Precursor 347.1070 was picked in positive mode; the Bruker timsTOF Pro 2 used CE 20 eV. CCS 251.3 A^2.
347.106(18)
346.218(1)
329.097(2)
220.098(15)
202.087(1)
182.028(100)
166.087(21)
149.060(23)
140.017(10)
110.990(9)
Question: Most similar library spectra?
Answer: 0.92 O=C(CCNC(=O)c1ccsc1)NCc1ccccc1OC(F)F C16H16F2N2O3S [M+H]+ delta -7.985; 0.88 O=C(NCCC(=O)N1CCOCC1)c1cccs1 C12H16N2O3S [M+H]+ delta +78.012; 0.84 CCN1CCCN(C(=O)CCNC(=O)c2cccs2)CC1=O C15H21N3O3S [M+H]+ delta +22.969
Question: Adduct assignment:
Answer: [M+H]+
Question: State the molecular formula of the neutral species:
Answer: C17H18N2O4S
Question: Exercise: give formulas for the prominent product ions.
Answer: 220.098 C12H14NO3+; 182.028 C8H8NO2S+; 166.087 C9H12NO2+; 149.060 C9H9O2+; 140.017 C6H6NOS+
Question: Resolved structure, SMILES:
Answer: N(CCc1ccc2c(c1)OCO2)C(=O)CCNC(=O)c1ccsc1
